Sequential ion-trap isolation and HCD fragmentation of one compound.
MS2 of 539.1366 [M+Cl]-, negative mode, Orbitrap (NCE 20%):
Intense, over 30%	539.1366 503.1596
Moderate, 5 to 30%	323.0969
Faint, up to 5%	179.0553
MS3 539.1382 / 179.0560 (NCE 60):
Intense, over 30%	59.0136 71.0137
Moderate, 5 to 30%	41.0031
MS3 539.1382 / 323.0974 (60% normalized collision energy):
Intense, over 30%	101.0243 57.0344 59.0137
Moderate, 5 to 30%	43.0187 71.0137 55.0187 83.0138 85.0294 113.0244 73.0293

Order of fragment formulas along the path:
C18H32ClO16-, minus C12H21ClO10 gives C6H11O6-
C18H32ClO16-, minus C6H13ClO6 gives C12H19O10-
What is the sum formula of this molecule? C18H32O16. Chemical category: Organic oxygen compounds > Organooxygen compounds > Carbohydrates and carbohydrate conjugates. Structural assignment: C1(OC2OC(CO)C(O)C(O)C2O)C(O)C(CO)OC1(CO)OC1OC(CO)C(O)C(O)C1O. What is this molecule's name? Melezitose.
